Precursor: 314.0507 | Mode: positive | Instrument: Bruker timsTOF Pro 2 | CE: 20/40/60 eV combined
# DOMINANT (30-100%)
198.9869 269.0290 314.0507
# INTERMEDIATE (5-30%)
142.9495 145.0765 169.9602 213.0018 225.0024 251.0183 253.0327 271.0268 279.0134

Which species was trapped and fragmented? [M+H]+. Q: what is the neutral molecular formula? C12H16BrN3O2. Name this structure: 1-(5-bromo-6-methylpyridin-2-yl)-3-hydroxypiperidine-3-carboxamide. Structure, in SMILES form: Cc1nc(N2CCCC(O)(C(N)=O)C2)ccc1Br.
